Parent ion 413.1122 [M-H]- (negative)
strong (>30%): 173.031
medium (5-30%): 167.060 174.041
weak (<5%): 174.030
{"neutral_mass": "414.1184", "formula": "C20H22N4O2S2", "smiles": "Cc1cnc(CNC(=O)Cc2sc(N3CCOCC3)nc2-c2ccccc2)s1", "instrument": "Bruker timsTOF Pro 2", "collision_energy": "60 eV", "ccs": "207.3"}
